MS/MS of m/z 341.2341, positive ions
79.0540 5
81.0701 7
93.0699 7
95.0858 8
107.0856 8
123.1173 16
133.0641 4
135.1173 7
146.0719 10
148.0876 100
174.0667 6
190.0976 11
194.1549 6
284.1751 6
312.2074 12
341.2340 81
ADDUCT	[M+H]+
NEUTRAL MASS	340.2263
CANDIDATE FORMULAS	C20H28N4O (+1.5 ppm), C18H33N2O2P (-3.4 ppm), C10H29FN10S (-3.9 ppm), C13H25FN10 (+6.0 ppm); 22 CHNOPSFCl formulas within 10 ppm
FORMULA	C20H28N4O
FRAGMENTS	312.2074 C19H26N3O+, 190.0976 C10H12N3O+, 148.0876 C8H10N3+, 146.0719 C8H8N3+, 135.1173 C10H15+, 123.1173 C9H15+, 107.0856 C8H11+, 95.0858 C7H11+
SMILES	Cn1ncc2ccc(NC(=O)CC3CCC4(CCNCC4)CC3)cc21
INSTRUMENT	Bruker timsTOF Pro 2
COLLISION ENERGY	40 eV
CCS	203.2
